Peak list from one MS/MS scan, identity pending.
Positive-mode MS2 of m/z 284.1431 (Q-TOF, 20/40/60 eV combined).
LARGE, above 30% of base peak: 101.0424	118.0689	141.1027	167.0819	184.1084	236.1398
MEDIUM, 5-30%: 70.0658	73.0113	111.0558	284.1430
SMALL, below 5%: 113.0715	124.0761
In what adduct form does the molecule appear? [M+H]+. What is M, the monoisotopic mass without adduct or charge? 283.1354. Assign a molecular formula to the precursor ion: C13H22N3O2S+. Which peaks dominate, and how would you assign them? 236.1398 C12H18N3O2+; 184.1084 C8H14N3O2+; 167.0819 C8H11N2O2+; 141.1027 C7H13N2O+; 118.0689 C5H12NS+; 111.0558 C5H7N2O+; 101.0424 C5H9S+; 73.0113 C3H5S+. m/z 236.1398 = C12H18N3O2+. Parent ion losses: CH4S (methanethiol) to 236.1398. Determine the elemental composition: C13H21N3O2S. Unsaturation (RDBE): 5. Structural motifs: urea; thioether. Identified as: 1-(5-tert-butyl-1,2-oxazol-3-yl)-3-{[1-(methylsulfanyl)cyclopropyl]methyl}urea. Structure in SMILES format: CSC1(CNC(=O)Nc2cc(C(C)(C)C)on2)CC1.
